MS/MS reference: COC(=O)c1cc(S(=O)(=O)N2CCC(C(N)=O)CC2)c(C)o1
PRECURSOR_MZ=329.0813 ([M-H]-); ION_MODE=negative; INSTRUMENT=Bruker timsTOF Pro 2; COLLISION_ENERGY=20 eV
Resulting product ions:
# 30-100%
127.087	329.082
# 5-30%
125.073	191.047	191.051
# 0-5%
82.066
CCS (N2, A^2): 169.7
